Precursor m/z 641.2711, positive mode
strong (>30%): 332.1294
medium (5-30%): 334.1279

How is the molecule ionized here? [2M+Na]+
Exact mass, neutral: 309.1399
Provide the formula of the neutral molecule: C16H23NO3S
Precursor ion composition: C32H46N2NaO6S2+
Interpreted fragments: 332.1294 C16H23NNaO3S+
MS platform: Bruker timsTOF Pro 2
Which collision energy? 40 eV
CCS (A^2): 265.9
